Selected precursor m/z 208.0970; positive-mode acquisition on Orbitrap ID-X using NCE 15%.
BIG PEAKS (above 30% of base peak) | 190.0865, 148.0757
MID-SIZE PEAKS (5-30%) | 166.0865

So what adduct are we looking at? [M+H]+. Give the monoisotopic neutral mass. 207.0895. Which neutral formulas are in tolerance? C11H13NO3 (+0.9 ppm), C9H15F2NS (+1.9 ppm), C8H14FNO4 (-4.6 ppm). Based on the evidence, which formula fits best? C11H13NO3. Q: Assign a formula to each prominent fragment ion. 190.0865 C11H12NO2+; 166.0865 C9H12NO2+; 148.0757 C9H10NO+. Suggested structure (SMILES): CC(=O)Nc1c(C)cc(C)cc1C(=O)O.
